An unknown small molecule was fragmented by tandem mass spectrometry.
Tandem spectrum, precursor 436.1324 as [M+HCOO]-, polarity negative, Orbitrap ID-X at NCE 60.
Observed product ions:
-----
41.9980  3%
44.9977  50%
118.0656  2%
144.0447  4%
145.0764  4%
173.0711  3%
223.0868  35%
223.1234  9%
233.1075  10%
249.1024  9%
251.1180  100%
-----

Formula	C22H21N3O2S
Smiles	O=C(NCc1cccs1)Nc1ccc2c(c1)N(C(=O)c1ccccc1)CCC2
